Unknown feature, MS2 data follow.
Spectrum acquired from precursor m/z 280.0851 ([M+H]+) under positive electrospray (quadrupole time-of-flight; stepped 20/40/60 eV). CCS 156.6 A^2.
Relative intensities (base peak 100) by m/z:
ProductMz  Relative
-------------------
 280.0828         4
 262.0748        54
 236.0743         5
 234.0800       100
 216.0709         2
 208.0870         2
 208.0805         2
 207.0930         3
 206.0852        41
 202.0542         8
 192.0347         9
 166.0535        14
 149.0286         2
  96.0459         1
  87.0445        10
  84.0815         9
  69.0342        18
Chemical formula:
C10H17NO6S
What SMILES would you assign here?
COC1CS(=O)(=O)CC1NC(=O)C(C)(C)C(=O)O
